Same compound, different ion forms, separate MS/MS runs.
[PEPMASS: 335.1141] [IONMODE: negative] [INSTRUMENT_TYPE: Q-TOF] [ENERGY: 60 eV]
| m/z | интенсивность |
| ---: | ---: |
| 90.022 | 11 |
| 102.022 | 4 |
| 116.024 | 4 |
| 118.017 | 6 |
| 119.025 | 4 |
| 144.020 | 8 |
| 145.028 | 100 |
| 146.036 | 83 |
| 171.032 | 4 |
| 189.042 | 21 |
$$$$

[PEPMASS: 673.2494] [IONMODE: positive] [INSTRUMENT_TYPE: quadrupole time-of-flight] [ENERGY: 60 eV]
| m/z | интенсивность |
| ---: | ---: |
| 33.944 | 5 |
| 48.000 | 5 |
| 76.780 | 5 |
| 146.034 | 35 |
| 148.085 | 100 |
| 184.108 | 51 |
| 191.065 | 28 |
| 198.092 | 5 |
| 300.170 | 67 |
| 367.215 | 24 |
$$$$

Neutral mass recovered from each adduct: 336.1214 from 335.1141 as [M-H]-, 336.1211 from 673.2494 as [2M+H]+.
{"formula": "C18H16N4O3", "fragments": "from the [M-H]- precursor, 189.042 C8H5N4O2-; 146.036 C7H4N3O-; 145.028 C9H5O2-; 144.020 C7H2N3O-; 116.024 C6H2N3-", "name": "N-(4-methoxy-2,3-dihydro-1H-inden-1-yl)-4-oxo-3H,4H-pyrido[3,4-d]pyrimidine-6-carboxamide", "smiles": "c12c(OC)cccc1C(NC(=O)c1cc3c(=O)[nH]cnc3cn1)CC2"}
